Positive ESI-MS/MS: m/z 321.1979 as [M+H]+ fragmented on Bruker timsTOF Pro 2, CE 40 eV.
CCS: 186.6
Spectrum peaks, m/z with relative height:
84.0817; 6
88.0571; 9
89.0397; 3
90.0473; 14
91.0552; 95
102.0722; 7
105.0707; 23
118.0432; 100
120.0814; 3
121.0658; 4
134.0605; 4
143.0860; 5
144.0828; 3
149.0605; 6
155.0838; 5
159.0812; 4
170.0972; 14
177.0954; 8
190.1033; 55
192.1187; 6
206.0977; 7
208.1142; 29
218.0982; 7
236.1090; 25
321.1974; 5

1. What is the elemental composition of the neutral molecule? C18H25FN2O2
2. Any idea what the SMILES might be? O=C(c1ccc(CN2CCCCC2)cc1)N1CC(F)CC1CO
